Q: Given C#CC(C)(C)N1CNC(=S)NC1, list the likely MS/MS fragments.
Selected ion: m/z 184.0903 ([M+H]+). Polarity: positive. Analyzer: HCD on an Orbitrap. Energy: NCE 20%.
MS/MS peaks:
67.0539 <7%>[C5H7+]  89.0164 <11%>[C2H5N2S+]  96.0804 <100%>[C6H10N+]  184.0901 <5%>[C8H14N3S+]
